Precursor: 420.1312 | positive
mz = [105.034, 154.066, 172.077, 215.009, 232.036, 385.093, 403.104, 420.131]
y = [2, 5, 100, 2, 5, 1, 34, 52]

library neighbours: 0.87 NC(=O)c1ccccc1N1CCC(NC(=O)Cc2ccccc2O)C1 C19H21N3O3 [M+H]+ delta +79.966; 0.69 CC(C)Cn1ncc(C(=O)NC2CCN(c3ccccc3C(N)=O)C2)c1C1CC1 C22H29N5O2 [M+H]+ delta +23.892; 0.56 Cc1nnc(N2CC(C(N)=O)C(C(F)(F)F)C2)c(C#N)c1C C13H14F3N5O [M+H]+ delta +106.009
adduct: [M+H]+
neutral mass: 419.1228
formula: C19H19F2N5O2S
precursor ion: C19H20F2N5O2S+
fragments: 403.104 C19H17F2N4O2S+, 232.036 C8H8F2N3OS+
groups: amide; aniline nitrogen; benzene ring; pyrrolidine; thiophene; pyrazole
smiles: Cn1nc(C(F)F)c2cc(C(=O)NC3CCN(c4ccccc4C(N)=O)C3)sc21
instrument: Bruker timsTOF Pro 2
collision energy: 20 eV
ccs: 202.0
